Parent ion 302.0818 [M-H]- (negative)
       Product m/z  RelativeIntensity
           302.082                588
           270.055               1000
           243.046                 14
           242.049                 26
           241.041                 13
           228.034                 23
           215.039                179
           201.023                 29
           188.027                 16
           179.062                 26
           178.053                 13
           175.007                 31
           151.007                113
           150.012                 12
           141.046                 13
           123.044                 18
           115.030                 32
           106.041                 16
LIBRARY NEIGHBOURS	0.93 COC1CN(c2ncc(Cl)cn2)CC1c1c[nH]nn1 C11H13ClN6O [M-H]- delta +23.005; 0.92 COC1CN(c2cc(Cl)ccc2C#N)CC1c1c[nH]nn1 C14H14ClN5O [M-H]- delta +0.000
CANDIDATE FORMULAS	C14H14ClN5O (+1.3 ppm), C12H13N7OS (-3.8 ppm), C8H16ClF2N5O3 (-6.3 ppm); 53 CHNOPSFCl formulas within 10 ppm
FORMULA	C14H14ClN5O
FRAGMENTS	270.055 C13H9ClN5-; 215.039 C12H8ClN2-; 151.007 C7H4ClN2-
NEUTRAL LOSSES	CH4O (methanol) to 270.055
SMILES	COC1CN(c2ccc(C#N)c(Cl)c2)CC1c1c[nH]nn1
INSTRUMENT	Bruker timsTOF Pro 2
COLLISION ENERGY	stepped 20/40/60 eV
CCS	174.8
